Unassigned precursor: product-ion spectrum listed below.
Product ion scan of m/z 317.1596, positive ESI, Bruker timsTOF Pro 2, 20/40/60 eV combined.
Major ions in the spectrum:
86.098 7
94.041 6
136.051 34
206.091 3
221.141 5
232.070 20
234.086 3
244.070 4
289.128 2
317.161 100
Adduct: [M+H]+
Formula: C14H19F3N4O
Rdbe: 6
Smiles: CCN(C(=O)c1cnn2c1NC(C)CC2C(F)(F)F)C1CC1
